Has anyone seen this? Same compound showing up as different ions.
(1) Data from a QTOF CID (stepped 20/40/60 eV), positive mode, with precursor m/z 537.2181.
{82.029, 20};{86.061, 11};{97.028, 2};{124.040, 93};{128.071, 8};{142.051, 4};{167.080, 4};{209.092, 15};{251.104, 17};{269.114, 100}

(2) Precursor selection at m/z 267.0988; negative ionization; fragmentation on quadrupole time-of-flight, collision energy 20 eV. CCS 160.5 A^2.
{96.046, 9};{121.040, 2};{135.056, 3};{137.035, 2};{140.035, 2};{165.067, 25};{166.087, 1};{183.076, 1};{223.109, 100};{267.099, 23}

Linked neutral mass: 268.1054 from 537.2181 as [2M+H]+; 268.1061 from 267.0988 as [M-H]-
FORMULA	C12H16N2O5
FRAGMENTS	from the [2M+H]+ precursor, 269.114 C12H17N2O5+, 251.104 C12H15N2O4+, 209.092 C10H13N2O3+, 124.040 C6H6NO2+, 82.029 C4H4NO+
SMILES	N1(C(=O)c2c(C)noc2C)CCOCC1CC(=O)O
